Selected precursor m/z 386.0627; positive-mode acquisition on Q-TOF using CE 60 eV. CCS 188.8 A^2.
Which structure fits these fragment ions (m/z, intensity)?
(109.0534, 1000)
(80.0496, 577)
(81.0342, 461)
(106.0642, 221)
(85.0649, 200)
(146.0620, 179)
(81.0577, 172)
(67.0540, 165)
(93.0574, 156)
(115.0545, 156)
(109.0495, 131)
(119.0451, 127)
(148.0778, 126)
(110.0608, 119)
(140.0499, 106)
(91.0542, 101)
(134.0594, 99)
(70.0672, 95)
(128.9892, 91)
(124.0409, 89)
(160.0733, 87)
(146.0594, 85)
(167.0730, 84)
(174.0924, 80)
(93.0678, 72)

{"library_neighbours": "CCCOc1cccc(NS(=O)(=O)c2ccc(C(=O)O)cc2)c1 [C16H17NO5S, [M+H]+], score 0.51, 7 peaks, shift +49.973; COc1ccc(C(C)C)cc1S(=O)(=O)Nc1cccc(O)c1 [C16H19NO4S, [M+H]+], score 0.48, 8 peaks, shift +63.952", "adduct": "[M+H]+", "neutral_mass": "385.0551", "candidate_formulas": "C17H17ClFNO4S (+0.9 ppm), C16H16ClNO8 (-2.7 ppm), C15H13F6NO2S (-4.4 ppm), C11H15F3N5O3PS (-8.1 ppm), C14H21Cl2NO5S (+9.5 ppm); 172 CHNOPSFCl formulas within 10 ppm", "formula": "C17H17ClFNO4S", "smiles": "O=S(=O)(Nc1cccc(OCC2CCCO2)c1)c1ccc(Cl)cc1F"}
